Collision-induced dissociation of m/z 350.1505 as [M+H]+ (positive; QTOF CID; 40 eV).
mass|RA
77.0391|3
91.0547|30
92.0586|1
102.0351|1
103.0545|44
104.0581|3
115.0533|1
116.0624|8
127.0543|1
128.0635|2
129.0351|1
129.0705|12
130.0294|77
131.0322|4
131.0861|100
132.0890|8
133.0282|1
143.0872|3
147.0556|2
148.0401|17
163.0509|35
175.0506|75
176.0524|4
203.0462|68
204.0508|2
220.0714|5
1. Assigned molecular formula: C20H19N3O3
2. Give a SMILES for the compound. O=C(Cn1[nH]c(=O)c2ccccc2c1=O)NC1(c2ccccc2)CCC1
